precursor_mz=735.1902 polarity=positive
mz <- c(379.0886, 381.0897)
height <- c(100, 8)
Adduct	[2M+Na]+
Formula	C19H17FN2O2S
Instrument	Bruker timsTOF Pro 2
Collision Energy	40 eV
Ccs	256.9
